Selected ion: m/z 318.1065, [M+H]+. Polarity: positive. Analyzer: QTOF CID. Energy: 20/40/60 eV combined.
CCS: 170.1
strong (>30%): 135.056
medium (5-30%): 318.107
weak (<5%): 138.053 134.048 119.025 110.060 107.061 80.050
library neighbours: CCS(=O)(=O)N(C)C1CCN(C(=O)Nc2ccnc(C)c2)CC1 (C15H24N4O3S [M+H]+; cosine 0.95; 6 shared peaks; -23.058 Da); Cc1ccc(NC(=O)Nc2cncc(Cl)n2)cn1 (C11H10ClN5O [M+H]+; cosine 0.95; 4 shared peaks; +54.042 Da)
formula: C13H14F3N3O3
smiles: Cc1cnccc1NC(=O)N1CC(C(=O)O)C(C(F)(F)F)C1
